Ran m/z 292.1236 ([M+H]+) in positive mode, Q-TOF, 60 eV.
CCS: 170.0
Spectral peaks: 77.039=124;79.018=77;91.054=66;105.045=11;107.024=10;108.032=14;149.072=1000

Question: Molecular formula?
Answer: C13H17N5OS
Question: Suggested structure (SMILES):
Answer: CC(C)c1nnc(NC(=O)c2cc3n(n2)CCCC3)s1
